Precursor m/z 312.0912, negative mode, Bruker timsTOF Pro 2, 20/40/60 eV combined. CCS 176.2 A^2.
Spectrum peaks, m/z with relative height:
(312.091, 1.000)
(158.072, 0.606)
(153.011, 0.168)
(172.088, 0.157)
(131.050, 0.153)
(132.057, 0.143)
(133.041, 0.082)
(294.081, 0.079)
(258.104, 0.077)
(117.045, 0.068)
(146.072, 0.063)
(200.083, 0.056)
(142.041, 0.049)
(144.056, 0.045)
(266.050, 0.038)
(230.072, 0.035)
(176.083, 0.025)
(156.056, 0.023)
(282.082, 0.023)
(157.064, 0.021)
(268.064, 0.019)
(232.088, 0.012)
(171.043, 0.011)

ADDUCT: [M-H]-
FORMULA: C17H16ClN3O
GROUPS: aniline nitrogen, benzene ring, morpholine, imidazole, aryl chloride
SMILES: Clc1ccccc1C1CN(c2nc3ccccc3[nH]2)CCO1
NAME: 2-[2-(2-chlorophenyl)morpholin-4-yl]-1H-1,3-benzodiazole
